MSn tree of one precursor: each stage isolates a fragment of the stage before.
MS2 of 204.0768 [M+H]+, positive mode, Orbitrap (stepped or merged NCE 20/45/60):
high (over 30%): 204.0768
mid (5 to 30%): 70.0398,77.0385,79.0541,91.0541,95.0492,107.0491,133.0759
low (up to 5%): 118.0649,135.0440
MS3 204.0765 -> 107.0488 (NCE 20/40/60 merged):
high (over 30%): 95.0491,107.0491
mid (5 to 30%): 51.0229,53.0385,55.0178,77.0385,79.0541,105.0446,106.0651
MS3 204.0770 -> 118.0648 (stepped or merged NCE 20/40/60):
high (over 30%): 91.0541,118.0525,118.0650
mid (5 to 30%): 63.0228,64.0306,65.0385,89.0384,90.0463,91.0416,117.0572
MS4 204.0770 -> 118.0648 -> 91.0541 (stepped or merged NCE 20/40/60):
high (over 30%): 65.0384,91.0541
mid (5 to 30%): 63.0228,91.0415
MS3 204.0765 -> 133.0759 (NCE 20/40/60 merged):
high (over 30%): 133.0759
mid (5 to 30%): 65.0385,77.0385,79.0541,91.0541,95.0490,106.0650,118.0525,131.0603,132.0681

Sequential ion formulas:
C10H10N3O2+ -(C3H3N3O)-> C7H7O+
1. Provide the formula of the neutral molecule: C10H9N3O2
2. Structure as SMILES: Cc1cc(C(=O)O)ccc1-n1cncn1
3. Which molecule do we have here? 3-methyl-4-(1H-1,2,4-triazol-1-yl)benzoic acid
